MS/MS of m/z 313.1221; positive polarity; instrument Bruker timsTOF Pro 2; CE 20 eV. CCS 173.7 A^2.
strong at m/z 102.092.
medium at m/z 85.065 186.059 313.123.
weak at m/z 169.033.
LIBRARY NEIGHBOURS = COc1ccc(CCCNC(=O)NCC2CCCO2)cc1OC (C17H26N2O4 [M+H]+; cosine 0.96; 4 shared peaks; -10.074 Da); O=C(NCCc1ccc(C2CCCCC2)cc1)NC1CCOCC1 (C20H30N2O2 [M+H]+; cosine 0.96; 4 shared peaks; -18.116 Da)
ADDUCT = [M+H]+
CANDIDATE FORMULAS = C14H20N2O4S (+1.4 ppm), C12H23ClFN2O2P (-6.9 ppm), C15H21O5P (+6.9 ppm), C20H15F3 (+7.2 ppm), C13H23Cl2FN2O (-7.4 ppm); 50 CHNOPSFCl formulas within 10 ppm
FORMULA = C14H20N2O4S
FRAGMENTS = 186.059 C8H12NO2S+, 169.033 C8H9O2S+, 102.092 C5H12NO+, 85.065 C5H9O+
SMILES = CS(=O)(=O)c1ccc(CNC(=O)NCC2CCCO2)cc1
